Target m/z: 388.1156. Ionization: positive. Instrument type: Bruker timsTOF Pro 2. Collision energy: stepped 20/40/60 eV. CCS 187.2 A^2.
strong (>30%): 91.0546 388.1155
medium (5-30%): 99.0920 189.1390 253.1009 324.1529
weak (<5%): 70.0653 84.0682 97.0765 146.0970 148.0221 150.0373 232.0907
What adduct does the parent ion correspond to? [M+H]+. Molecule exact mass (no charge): 387.1075. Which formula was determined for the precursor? C19H22N3O2S2+. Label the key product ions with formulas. 253.1009 C12H17N2O2S+; 232.0907 C12H14N3S+; 99.0920 C5H11N2+; 91.0546 C7H7+; 84.0682 C4H8N2+. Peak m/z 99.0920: C5H11N2+. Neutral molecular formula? C19H21N3O2S2. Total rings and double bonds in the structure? 11. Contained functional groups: tertiary amine; sulfonamide; benzene ring; piperazine; thiazole. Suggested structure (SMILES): O=S(=O)(Cc1ccccc1)N1CCN(Cc2nc3ccccc3s2)CC1.
